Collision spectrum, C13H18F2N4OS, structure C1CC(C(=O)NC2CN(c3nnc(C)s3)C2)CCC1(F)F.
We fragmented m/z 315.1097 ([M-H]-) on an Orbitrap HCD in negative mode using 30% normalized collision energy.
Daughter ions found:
++ [5-30%]: m/z 41.9980,57.9751,99.0016,169.0545,195.0337,275.0962,315.1087
+++ [>30%]: m/z 295.1024
